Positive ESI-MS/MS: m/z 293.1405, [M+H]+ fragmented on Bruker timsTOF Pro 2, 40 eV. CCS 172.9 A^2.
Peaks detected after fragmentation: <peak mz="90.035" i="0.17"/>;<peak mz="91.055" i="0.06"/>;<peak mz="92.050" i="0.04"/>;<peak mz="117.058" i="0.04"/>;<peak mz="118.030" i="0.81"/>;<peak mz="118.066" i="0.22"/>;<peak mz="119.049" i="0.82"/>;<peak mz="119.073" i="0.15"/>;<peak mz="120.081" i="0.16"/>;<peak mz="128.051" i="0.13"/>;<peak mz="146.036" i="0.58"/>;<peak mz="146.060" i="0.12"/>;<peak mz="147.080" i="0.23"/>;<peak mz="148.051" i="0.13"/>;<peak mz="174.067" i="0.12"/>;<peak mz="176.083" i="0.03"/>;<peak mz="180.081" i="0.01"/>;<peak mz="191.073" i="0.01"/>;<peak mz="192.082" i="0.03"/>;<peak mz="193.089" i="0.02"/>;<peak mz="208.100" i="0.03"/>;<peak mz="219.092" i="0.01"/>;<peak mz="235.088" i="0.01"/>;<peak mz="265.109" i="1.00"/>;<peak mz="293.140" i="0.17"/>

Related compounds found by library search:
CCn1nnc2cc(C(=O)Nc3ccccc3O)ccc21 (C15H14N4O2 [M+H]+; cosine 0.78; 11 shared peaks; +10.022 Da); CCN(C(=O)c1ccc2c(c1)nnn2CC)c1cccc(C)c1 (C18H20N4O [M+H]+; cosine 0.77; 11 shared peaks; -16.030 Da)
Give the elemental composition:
C17H16N4O
What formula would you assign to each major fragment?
265.109 C15H13N4O+; 146.036 C7H4N3O+; 118.030 C7H4NO+
Neutral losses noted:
C2H4 (ethylene) to 265.109
Structure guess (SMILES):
CCn1nnc2cc(C(=O)N3CCc4ccccc43)ccc21
